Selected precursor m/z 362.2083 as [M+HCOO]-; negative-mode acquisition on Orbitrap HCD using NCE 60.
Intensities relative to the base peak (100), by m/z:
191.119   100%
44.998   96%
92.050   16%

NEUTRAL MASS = 317.2103
FORMULA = C18H27N3O2
RDBE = 7
SMILES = CCCCNC(=O)c1cccc(NC(=O)NC2CCCCC2)c1
